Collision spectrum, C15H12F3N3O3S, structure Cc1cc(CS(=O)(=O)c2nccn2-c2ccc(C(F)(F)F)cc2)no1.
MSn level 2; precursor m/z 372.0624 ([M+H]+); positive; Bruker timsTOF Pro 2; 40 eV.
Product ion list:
mz:213.064 int:100 C10H8F3N2+
mz:200.033 int:66
mz:225.064 int:66
mz:96.045 int:41
mz:259.015 int:37 C10H6F3N2OS+
mz:212.057 int:32
mz:231.020 int:23
mz:243.020 int:21
Ion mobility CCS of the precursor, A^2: 177.0
